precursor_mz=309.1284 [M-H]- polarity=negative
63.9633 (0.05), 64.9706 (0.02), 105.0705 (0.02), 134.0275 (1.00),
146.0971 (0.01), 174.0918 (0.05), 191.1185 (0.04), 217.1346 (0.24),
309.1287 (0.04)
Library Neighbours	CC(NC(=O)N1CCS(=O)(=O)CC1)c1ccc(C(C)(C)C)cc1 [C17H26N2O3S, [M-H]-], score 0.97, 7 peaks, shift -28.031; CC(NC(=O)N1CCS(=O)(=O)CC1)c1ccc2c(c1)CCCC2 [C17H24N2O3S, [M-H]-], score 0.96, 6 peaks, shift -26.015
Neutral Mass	310.1351
Formula	C15H22N2O3S
Fragments	217.1346 C13H17N2O-, 174.0918 C11H12NO-, 134.0275 C4H8NO2S-
Smiles	Cc1ccc(C)c(C(C)NC(=O)N2CCS(=O)(=O)CC2)c1
Instrument	Bruker timsTOF Pro 2
Collision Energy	stepped 20/40/60 eV
Ccs	183.2
